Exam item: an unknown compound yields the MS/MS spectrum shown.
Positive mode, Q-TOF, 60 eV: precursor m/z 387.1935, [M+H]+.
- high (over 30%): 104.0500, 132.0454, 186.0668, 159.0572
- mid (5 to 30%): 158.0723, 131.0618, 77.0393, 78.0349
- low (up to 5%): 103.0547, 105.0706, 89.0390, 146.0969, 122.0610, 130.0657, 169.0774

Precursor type [M+H]+; M(neutral) = 387.1935 - 1.0073 = 386.1862 Da.
Searched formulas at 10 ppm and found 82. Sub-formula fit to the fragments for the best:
C14H24ClFN10 +1.1 ppm, 100%
C19H23FN6O2 -1.1 ppm, 100%
C22H22N6O +1.8 ppm, 100%
C18H27FN2O6 +2.4 ppm, 100%
C20H27N4O2P -2.4 ppm, 100%
Equal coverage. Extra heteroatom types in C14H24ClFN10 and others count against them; C22H22N6O stands (+1.8 ppm, RDBE 15).
Fragment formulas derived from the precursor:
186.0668 C10H8N3O+, loss of C12H15N3
158.0723 C9H8N3+, loss of C13H15N3O
132.0454 C8H6NO+, loss of C14H17N5
104.0500 C7H6N+, loss of C15H17N5O
77.0393 C6H5+, loss of C16H18N6O; phenyl
The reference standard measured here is N-[1-(2,5-dimethylphenyl)-5-methyl-1H-pyrazol-4-yl]-2-methyl-4-(1H-1,2,4-triazol-1-yl)benzamide, C22H22N6O, n1cnn(-c2ccc(C(=O)Nc3cnn(-c4cc(C)ccc4C)c3C)c(C)c2)c1.
